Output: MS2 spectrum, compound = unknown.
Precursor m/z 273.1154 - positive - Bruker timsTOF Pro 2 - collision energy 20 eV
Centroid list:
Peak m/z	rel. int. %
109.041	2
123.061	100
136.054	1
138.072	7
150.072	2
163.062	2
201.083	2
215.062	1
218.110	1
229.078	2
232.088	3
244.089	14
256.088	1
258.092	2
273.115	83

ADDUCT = [M+H]+
NEUTRAL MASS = 272.1073
PRECURSOR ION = C14H14FN4O+
FRAGMENTS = 138.072 C8H9FN+; 123.061 C8H8F+
FORMULA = C14H13FN4O
RDBE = 10
GROUPS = benzene ring; pyrimidine; aryl fluoride
SMILES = Cc1cc(CNc2ncnc3onc(C)c23)ccc1F
